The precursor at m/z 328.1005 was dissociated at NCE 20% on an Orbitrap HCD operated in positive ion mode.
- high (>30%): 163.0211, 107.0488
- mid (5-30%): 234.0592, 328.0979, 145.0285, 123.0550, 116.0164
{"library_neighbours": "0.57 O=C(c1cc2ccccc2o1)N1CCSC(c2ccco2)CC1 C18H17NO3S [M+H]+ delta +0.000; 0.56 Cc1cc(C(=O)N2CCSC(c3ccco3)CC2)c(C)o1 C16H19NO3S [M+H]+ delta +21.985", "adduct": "[M+H]+", "candidate_formulas": "C9H19FN5O3PS (+0.6 ppm), C18H17NO3S (+0.9 ppm), C12H23Cl2N3OS (-2.0 ppm); 33 CHNOPSFCl formulas within 5 ppm", "formula": "C18H17NO3S", "fragments": "234.0592 C12H12NO2S+; 163.0211 C9H7OS+; 145.0285 C9H5O2+; 107.0488 C7H7O+", "groups": "amide, benzene ring, furan, thiophene", "smiles": "CC(Oc1ccccc1)C(=O)NCc1ccc(-c2ccsc2)o1"}
